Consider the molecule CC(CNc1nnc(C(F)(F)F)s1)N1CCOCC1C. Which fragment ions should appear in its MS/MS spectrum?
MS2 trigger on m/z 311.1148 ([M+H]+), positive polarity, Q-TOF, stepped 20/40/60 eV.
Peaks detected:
84.0807 (rel. 117)
102.0918 (rel. 46)
142.1231 (rel. 520)
170.0001 (rel. 30)
181.9998 (rel. 38)
183.0202 (rel. 37)
210.0313 (rel. 603)
212.0269 (rel. 33)
311.1152 (rel. 999)
Ion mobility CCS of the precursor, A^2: 163.2
